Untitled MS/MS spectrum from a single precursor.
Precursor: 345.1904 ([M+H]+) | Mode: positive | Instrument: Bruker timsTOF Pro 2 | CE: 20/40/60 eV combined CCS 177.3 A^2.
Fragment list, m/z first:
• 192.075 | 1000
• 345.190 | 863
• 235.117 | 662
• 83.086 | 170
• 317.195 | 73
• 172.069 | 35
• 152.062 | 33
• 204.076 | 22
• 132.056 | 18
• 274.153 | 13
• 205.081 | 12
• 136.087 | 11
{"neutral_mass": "344.1824", "precursor_ion": "C16H24F3N4O+", "fragments": "317.195 C15H24F3N4+; 235.117 C9H14F3N4+; 192.075 C7H9F3N3+; 172.069 C7H8F2N3+; 83.086 C6H11+", "neutral_losses": "CO (carbon monoxide) to 317.195", "formula": "C16H23F3N4O", "rdbe": "6", "smiles": "CN(Cc1nnc2n1CC(C(F)(F)F)CC2)C(=O)C(C)(C)C1CC1"}
